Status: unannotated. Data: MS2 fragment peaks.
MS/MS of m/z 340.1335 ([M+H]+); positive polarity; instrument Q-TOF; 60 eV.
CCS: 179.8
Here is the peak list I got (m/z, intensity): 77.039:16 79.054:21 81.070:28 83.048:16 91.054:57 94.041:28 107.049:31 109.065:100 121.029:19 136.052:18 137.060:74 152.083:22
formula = C15H21N3O4S
smiles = COc1cc(C)c(S(=O)(=O)Nc2ccnn2C(C)C)cc1OC
